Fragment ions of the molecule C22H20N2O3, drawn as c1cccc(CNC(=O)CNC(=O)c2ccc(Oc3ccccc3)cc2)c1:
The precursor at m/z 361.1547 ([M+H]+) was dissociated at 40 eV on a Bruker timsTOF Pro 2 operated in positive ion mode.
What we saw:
91.054; 6 | 115.054; 2 | 141.070; 13 | 169.065; 3 | 197.060; 100
Ion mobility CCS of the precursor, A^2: 199.8
